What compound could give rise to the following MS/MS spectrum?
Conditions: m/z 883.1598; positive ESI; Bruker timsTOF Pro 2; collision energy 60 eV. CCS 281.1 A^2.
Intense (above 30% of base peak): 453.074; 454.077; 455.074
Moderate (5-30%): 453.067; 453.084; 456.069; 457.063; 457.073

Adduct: [2M+Na]+
Neutral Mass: 430.0851
Fragments: 453.074 C22H20Cl2N2NaO3+
Formula: C22H20Cl2N2O3
Name: methyl (2R)-2-{[2-(2,4-dichlorophenyl)cyclopropyl]formamido}-3-(1H-indol-3-yl)propanoate
Smiles: COC(=O)C(Cc1c[nH]c2ccccc12)NC(=O)C1CC1c1ccc(Cl)cc1Cl
